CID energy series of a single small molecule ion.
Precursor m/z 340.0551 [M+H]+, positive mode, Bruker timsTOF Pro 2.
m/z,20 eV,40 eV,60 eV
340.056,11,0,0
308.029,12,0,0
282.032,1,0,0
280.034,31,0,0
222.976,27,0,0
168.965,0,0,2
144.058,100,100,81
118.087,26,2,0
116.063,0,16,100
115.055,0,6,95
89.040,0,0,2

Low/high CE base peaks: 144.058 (C10H8O+) / 116.063 (C9H8+).
Formula	C15H18BrNO3
Smiles	COC(=O)C(C)(C)NC(=O)C1CC1c1ccc(Br)cc1
